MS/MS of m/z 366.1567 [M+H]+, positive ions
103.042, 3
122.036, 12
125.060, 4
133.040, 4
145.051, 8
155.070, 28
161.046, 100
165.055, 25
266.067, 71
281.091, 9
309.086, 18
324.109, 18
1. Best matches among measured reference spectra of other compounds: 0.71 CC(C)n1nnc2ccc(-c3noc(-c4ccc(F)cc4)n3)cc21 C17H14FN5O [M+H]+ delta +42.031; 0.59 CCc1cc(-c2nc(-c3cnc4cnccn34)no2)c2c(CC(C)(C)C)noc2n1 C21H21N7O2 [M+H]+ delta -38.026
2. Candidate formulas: C19H19N5O3 (+1.7 ppm), C17H21F2N5S (+2.3 ppm), C10H24N9O2PS (-4.7 ppm); 36 CHNOPSFCl formulas within 5 ppm
3. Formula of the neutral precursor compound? C19H19N5O3
4. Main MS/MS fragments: 324.109 C16H14N5O3+, 309.086 C15H11N5O3+, 125.060 C7H9O2+, 122.036 C7H6O2+
5. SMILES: COc1cc(OC)cc(-c2nc(-c3ccc4nnn(C(C)C)c4c3)no2)c1
6. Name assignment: 6-[5-(3,5-DIMETHOXYPHENYL)-1,2,4-OXADIAZOL-3-YL]-1-(PROPAN-2-YL)-1H-1,2,3-BENZOTRIAZOLE
7. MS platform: Orbitrap ID-X
8. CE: 60% (normalized)
